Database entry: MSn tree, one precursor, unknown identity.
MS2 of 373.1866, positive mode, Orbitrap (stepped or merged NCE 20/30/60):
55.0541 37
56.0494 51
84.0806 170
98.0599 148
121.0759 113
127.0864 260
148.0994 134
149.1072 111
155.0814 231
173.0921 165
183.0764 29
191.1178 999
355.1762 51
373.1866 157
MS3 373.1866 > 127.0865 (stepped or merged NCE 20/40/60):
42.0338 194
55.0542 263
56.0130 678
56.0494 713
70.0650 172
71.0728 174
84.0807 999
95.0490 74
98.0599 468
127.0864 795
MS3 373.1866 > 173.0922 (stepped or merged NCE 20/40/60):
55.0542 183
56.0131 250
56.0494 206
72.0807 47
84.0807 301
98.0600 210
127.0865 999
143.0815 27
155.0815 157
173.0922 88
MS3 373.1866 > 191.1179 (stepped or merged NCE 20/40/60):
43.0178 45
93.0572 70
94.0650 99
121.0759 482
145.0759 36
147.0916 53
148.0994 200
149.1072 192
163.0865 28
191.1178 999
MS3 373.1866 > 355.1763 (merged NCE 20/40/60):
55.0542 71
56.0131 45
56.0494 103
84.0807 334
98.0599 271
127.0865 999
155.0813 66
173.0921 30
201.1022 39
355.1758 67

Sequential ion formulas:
C19H25N4O4+ -(C13H14N2O3)-> C6H11N2O+
C19H25N4O4+ -(C8H10N2O3)-> C11H15N2O+
C19H25N4O4+ -(H2O)-> C19H23N4O3+
Which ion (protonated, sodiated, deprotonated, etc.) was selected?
[M+H]+
Assigned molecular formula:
C19H24N4O4
Inferred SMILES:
CCC1(C)NC(=O)N(CC(=O)Nc2ccc3c(c2)CCCN3C(C)=O)C1=O
